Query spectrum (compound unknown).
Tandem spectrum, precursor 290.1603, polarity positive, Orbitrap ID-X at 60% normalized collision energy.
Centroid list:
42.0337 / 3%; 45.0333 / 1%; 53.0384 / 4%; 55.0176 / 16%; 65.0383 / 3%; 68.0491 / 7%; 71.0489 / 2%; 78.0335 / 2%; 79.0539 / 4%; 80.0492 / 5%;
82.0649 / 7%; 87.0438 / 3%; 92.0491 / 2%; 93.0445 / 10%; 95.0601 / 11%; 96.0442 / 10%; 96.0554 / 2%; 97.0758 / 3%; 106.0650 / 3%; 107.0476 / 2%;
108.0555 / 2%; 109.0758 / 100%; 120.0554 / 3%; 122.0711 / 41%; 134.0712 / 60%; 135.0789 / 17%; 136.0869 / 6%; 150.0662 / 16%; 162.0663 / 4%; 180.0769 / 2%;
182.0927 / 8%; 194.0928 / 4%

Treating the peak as [M+H]+ leaves a neutral of 290.1603 - 1.0073 = 289.1530 Da.
Filtering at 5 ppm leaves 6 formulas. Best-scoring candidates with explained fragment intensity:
C9H20ClN9 0.0 ppm, 70%
C13H23NO6 +1.7 ppm, 18%
C14H19N5O2 -2.9 ppm, 97%
Checked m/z 55.0176 again - fits C3H3O+ under C14H19N5O2, nothing fits under C9H20ClN9.
Formula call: C14H19N5O2 | -2.9 ppm | RDBE 8
MS2 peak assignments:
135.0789 C7H9N3+, loss of C7H11N2O2
134.0712 C7H8N3+, loss of C7H12N2O2
122.0711 C6H8N3+, loss of C8H12N2O2
109.0758 C6H9N2+, loss of C8H11N3O2
55.0176 C3H3O+, loss of C11H17N5O
Bond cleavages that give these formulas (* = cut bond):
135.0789 *Cc1nnc2n1CC(*)CC2
134.0712 *Cc1nnc2n1CC(*)CC2
122.0711 *c1nnc2n1CC(*)CC2
109.0758 *Cn1nc(C)cc1C
It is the C14H19N5O2 compound drawn as COC(=O)C1CCc2nnc(Cn3nc(C)cc3C)n2C1.
Without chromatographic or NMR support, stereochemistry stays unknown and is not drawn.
